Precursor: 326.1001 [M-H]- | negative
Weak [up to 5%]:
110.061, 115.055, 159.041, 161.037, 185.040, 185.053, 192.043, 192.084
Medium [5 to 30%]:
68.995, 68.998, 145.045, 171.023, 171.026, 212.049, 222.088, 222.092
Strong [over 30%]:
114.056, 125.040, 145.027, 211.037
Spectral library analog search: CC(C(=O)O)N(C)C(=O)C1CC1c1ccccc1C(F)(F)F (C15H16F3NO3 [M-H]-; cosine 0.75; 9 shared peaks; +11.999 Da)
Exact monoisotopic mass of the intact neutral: 327.1082
Deduce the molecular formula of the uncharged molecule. C16H16F3NO3
Which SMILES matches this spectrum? O=C(O)C1CCCN1C(=O)C1CC1c1ccccc1C(F)(F)F
Identified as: 1-{2-[2-(trifluoromethyl)phenyl]cyclopropanecarbonyl}pyrrolidine-2-carboxylic acid
Which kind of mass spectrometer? Bruker timsTOF Pro 2
CE: 60 eV
Collision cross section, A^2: 174.2
